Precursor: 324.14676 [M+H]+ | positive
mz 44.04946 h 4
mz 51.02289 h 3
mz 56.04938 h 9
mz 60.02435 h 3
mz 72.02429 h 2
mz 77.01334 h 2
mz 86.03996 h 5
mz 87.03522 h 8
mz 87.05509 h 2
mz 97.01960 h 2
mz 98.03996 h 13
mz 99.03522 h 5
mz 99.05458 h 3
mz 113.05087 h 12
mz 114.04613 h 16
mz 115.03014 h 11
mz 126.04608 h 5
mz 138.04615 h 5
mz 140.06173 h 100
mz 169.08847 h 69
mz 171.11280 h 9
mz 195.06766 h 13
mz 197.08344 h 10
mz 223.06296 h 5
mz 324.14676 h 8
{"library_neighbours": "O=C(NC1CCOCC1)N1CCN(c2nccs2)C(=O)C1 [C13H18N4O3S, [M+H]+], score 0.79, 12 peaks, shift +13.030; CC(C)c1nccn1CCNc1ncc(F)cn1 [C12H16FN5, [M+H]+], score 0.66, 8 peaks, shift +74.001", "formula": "C14H18FN5O3", "precursor_ion": "C14H19FN5O3+", "smiles": "O=C(NC1CCOCC1)N1CCN(c2ncc(F)cn2)C(=O)C1", "instrument": "Orbitrap ID-X, MSn scans merged into one pseudo-MS2", "collision_energy": "stepped or merged NCE 20/30/40/60"}
